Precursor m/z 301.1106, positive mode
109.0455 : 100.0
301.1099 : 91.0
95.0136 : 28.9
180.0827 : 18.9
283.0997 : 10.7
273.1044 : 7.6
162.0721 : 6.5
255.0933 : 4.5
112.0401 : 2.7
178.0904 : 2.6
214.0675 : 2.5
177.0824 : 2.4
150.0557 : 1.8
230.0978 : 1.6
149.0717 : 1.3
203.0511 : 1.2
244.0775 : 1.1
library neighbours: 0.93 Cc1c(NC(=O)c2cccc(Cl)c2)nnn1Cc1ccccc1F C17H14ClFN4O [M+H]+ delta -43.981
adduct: [M+H]+
candidate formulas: C9H21ClN4O3S (+3.4 ppm), C15H13FN4O2 (+3.6 ppm), C12H17FN4O2S (-7.7 ppm); 44 CHNOPSFCl formulas within 10 ppm
formula: C15H13FN4O2
diagnostic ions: 109.0455 = fluorobenzyl
smiles: Cc1c(NC(=O)c2ccoc2)nnn1Cc1ccccc1F
instrument: Bruker timsTOF Pro 2
collision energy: 20 eV
ccs: 167.6
